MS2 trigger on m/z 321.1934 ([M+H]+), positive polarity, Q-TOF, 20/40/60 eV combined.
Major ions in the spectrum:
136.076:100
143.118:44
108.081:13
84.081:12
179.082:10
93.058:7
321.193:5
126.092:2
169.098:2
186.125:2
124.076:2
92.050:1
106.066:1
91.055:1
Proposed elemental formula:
C16H24N4O3
Structure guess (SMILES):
CC(=O)NC1CCCN(C(=O)NCc2c(C)cc(C)[nH]c2=O)C1
Library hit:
N-[(4,6-dimethyl-2-oxo-1,2-dihydropyridin-3-yl)methyl]-3-acetamidopiperidine-1-carboxamide
